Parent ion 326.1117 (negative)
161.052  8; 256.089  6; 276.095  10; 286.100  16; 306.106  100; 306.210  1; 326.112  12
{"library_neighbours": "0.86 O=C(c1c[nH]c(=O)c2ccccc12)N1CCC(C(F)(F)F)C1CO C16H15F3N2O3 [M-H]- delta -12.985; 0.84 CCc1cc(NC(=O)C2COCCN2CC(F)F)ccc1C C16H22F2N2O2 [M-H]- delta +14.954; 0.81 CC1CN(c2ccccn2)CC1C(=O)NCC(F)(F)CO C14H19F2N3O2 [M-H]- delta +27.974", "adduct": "[M-H]-", "formula": "C18H15F2N3O", "fragments": "306.106 C18H13FN3O-; 286.100 C18H12N3O-; 161.052 C9H6FN2-", "rdbe": "12", "smiles": "O=C(NC(CF)c1ccccc1)c1c[nH]nc1-c1ccccc1F", "instrument": "Bruker timsTOF Pro 2", "collision_energy": "20 eV", "ccs": "175.6"}
